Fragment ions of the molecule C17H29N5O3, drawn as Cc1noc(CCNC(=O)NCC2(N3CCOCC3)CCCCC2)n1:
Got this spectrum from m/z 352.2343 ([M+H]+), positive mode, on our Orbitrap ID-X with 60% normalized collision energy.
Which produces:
s [>30%]: [88.0753 [C4H10NO+],95.0852 [C7H11+],99.0550 [C4H7N2O+]]
m [5-30%]: [57.0445 [C2H5N2+],67.0539 [C5H7+],70.0284 [C3H4NO+],70.0648 [C4H8N+],83.0236 [C3H3N2O+],111.0550 [C5H7N2O+],112.1117 [C7H14N+],128.0815 [C5H10N3O+],154.0609 [C6H8N3O2+]]
w [<5%]: [43.0177 [C2H3O+],55.0176 [C3H3O+],58.0285 [C2H4NO+],93.0696 [C7H9+],98.0233]
